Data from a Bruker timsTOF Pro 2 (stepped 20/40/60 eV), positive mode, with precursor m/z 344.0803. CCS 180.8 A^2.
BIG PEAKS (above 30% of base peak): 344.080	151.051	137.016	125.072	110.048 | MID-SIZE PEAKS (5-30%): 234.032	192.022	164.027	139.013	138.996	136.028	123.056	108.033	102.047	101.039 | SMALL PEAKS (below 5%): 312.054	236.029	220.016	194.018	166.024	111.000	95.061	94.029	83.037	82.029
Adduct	[M+H]+
Neutral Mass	343.0724
Formula	C17H14ClN3O3
Rdbe	12
Groups	amide, methoxy, benzene ring, pyridine, aryl chloride
Smiles	COc1ccncc1NC(=O)Cc1coc(-c2ccc(Cl)cc2)n1
